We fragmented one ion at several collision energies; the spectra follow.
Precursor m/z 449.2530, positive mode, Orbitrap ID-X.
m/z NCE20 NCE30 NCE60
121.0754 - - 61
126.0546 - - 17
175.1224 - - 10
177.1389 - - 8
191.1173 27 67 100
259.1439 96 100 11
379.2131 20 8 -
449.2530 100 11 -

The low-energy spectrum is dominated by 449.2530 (C26H33N4O3+), the high-energy spectrum by 191.1173 (C11H15N2O+).
1. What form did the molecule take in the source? [M+H]+
2. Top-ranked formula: C26H32N4O3
3. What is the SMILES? c1ccc(NC(=O)C(C)C)cc1N1CC(C(=O)N2CCN(c3cccc(C)c3)CC2)CC1=O
4. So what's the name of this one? 2-METHYL-N-(3-{4-[4-(3-METHYLPHENYL)PIPERAZINE-1-CARBONYL]-2-OXOPYRROLIDIN-1-YL}PHENYL)PROPANAMIDE
